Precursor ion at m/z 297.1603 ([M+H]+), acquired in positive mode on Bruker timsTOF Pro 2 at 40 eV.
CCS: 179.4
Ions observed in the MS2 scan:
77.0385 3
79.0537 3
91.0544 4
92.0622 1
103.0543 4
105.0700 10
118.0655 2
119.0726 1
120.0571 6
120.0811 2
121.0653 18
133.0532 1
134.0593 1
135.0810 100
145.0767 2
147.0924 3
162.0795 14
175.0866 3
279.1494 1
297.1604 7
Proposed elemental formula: C18H20N2O2. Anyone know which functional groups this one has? lactam; methoxy; aniline nitrogen; benzene ring. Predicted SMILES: COc1cc(CNc2ccc3c(c2)CCNC3=O)ccc1C.
